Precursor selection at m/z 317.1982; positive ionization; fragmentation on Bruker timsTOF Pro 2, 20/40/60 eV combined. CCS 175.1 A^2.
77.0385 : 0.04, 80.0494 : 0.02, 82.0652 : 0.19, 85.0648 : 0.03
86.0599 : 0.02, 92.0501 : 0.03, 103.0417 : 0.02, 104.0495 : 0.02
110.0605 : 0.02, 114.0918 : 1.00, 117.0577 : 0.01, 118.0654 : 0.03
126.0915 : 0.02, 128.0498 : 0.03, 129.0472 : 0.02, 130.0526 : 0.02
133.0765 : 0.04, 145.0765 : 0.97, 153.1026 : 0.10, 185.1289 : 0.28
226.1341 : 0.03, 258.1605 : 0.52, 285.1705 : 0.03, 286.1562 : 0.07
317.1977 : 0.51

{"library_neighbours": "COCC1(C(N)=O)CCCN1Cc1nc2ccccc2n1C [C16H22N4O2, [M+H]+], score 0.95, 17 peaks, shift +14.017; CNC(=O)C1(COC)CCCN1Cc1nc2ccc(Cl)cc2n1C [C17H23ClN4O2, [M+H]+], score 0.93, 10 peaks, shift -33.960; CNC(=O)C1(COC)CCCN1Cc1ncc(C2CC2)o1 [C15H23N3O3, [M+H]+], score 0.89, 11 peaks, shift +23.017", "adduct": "[M+H]+", "neutral_mass": "316.1899", "candidate_formulas": "C16H29ClN2O2 (-2.6 ppm), C17H24N4O2 (+3.2 ppm), C14H28ClF3N2 (+5.1 ppm), C16H28O6 (+7.4 ppm); 19 CHNOPSFCl formulas within 10 ppm", "formula": "C17H24N4O2", "precursor_ion": "C17H25N4O2+", "groups": "amide, methoxy, tertiary amine, benzene ring, pyrrolidine, imidazole", "smiles": "CNC(=O)C1(COC)CCCN1Cc1nc2ccccc2n1C"}
